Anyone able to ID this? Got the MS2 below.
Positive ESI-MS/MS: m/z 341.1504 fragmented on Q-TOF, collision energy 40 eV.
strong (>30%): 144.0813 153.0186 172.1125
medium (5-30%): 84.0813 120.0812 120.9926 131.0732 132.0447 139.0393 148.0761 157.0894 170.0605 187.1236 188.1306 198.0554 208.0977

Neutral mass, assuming [M+H]+: 341.1504 - 1.0073 = 340.1431 Da.
My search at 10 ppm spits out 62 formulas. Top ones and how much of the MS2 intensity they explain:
C16H21FN2O5 -1.0 ppm, 95%
C19H20N2O4 +2.4 ppm, 100%
C17H22F2N2OS +3.0 ppm, 98%
C13H21N6O3P +5.4 ppm, 98%
C19H20N2O4 was retained as the molecular formula: +2.4 ppm, RDBE 11, best fragment agreement.
My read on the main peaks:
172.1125 C12H14N+, loss of C7H7NO4
153.0186 C7H5O4+, loss of C12H16N2
144.0813 C10H10N+, loss of C9H11NO4
132.0447 C8H6NO+, loss of C11H15NO3
84.0813 C5H10N+, loss of C14H11NO4
Substructures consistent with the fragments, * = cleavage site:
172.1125 *CC1CCCN1Cc1ccccc1*
153.0186 *C(=O)c1cc(C(=O)OC)co1
Verdict: COC(=O)c1coc(C(=O)N2CC3CCCN3Cc3ccccc32)c1 (formula C19H20N2O4).
